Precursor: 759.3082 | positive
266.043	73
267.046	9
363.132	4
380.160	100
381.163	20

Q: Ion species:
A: [2M+H]+
Q: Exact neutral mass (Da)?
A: 379.1508
Q: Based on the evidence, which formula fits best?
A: C19H20F3N3O2
Q: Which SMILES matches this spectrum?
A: c1cc(C(=O)N2CCC(N)CC2C)ccc1Oc1ccc(C(F)(F)F)cn1
Q: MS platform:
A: Bruker timsTOF Pro 2
Q: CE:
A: stepped 20/40/60 eV
Q: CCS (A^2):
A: 271.0
